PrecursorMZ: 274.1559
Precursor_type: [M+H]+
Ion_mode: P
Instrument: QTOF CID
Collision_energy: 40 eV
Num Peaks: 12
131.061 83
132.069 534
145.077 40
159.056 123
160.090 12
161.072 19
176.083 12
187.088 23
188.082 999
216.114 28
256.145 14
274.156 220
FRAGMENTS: 188.082 C10H10N3O+, 159.056 C9H7N2O+, 132.069 C8H8N2+
FORMULA: C15H19N3O2
RDBE: 8
SMILES: Cn1cnc2cc(C(=O)N3CC(C(C)(C)O)C3)ccc21
NAME: 2-[1-(1-methyl-1H-1,3-benzodiazole-5-carbonyl)azetidin-3-yl]propan-2-ol
